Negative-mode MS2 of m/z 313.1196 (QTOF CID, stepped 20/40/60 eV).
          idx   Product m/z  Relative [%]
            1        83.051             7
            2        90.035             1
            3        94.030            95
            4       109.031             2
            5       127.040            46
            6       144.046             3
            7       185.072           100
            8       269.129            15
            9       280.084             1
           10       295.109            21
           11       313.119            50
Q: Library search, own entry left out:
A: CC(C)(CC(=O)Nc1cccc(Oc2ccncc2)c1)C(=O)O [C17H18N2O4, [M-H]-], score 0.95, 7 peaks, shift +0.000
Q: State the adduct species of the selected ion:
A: [M-H]-
Q: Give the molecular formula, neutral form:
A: C17H18N2O4
Q: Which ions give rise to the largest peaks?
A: 295.109 C17H15N2O3-, 269.129 C16H17N2O2-, 185.072 C11H9N2O-, 127.040 C6H7O3-, 94.030 C5H4NO-
Q: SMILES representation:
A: CC(C)(CC(=O)Nc1cccc(Oc2ccccn2)c1)C(=O)O
Q: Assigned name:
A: 2,2-dimethyl-3-{[3-(pyridin-2-yloxy)phenyl]carbamoyl}propanoic acid
